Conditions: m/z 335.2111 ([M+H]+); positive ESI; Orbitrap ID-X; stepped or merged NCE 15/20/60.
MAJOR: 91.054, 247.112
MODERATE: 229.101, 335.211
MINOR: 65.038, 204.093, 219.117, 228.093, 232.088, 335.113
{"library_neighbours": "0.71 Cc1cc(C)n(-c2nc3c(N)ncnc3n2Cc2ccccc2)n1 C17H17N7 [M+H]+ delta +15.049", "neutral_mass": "334.2045", "formula": "C22H26N2O", "fragments": "247.112 C18H15O+; 229.101 C18H13+; 91.054 C7H7+", "diagnostic_ions": "91.054 = benzyl/tropylium", "smiles": "CN(C)CCNCc1c(OCc2ccccc2)ccc2ccccc12", "name": "N-{[2-(benzyloxy)-1-naphthyl]methyl}-N-[2-(dimethylamino)ethyl]amine"}
